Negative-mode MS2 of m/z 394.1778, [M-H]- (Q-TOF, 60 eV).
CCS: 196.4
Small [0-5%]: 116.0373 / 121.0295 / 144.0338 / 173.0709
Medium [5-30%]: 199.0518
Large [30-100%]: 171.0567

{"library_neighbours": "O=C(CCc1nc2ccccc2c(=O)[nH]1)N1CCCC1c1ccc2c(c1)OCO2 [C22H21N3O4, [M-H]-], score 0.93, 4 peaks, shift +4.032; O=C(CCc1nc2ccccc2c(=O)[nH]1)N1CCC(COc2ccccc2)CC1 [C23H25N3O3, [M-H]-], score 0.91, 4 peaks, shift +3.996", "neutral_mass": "395.1845", "candidate_formulas": "C22H25N3O4 (+1.4 ppm), C17H25F4N3O3 (+4.7 ppm), C18H29N5OS2 (+9.4 ppm), C15H25ClF3N7 (+9.8 ppm); 82 CHNOPSFCl formulas within 10 ppm", "formula": "C22H25N3O4", "smiles": "c1(OC)cc(CCN(C)C(=O)CCc2nc3ccccc3c(=O)[nH]2)ccc1OC", "name": "N-[2-(3,4-dimethoxyphenyl)ethyl]-N-methyl-3-(4-oxo-3,4-dihydroquinazolin-2-yl)propanamide"}
